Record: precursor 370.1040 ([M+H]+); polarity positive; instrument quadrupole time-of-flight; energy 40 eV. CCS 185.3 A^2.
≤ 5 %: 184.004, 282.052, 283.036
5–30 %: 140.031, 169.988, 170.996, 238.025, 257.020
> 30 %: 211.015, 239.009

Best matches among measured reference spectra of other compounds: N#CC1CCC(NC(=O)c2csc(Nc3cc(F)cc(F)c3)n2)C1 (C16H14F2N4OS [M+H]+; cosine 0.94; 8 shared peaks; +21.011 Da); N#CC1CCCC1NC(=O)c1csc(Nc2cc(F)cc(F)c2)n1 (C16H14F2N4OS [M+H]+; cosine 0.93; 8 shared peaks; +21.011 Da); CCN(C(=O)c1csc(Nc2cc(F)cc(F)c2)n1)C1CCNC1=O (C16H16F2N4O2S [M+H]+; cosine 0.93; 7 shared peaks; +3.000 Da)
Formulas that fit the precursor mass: C16H17F2N3O3S (+2.3 ppm), C14H19F3NO5P (+3.9 ppm), C12H23ClF3NO4S (-5.7 ppm), C21H17ClFNO2 (+9.6 ppm); 125 CHNOPSFCl formulas within 10 ppm
State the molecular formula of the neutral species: C16H17F2N3O3S
Best-matching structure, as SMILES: COCC1CN(C(=O)c2csc(Nc3cc(F)cc(F)c3)n2)CCO1
